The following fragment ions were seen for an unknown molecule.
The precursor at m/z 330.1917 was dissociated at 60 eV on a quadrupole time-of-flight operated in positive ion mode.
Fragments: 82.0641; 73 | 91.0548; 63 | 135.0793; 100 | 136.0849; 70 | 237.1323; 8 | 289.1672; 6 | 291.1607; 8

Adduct [M+H]+ -> M = 330.1917 - 1.0073 = 329.1844 Da
Only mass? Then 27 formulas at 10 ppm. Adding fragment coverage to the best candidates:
C17H23N5O2 -2.3 ppm, 97%
C14H24FN5O3 -5.8 ppm, 97%
C12H23N7O4 +9.9 ppm, 96%
In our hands C17H23N5O2 and C14H24FN5O3 covered the product ions equally; we went with C17H23N5O2 (-2.3 ppm, RDBE 9).
Consistent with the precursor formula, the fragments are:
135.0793 C9H11O+, loss of C8H13N5O
91.0548 C7H7+, loss of C10H17N5O2
82.0641 C5H8N+, loss of C12H16N4O2
Assign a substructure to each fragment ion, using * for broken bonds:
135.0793 *CCOc1ccccc1C
91.0548 *c1ccccc1C
82.0641 *C1CCCN(*)C1
Record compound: 1-{1-[2-(2-methylphenoxy)ethyl]piperidin-3-yl}-1H-1,2,4-triazole-3-carboxamide [C17H23N5O2] C1(n2cnc(C(N)=O)n2)CCCN(CCOc2ccccc2C)C1
